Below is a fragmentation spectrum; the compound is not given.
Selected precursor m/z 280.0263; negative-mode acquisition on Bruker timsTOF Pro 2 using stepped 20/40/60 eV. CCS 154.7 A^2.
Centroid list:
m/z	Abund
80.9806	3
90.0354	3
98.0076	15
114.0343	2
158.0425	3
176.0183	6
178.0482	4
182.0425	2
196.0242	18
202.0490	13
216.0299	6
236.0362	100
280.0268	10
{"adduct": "[M-H]-", "neutral_losses": "CO2 (carbon dioxide) to 236.0362", "formula": "C10H10F3NO3S", "smiles": "CC(CC(=O)Nc1cc(C(=O)O)cs1)C(F)(F)F"}
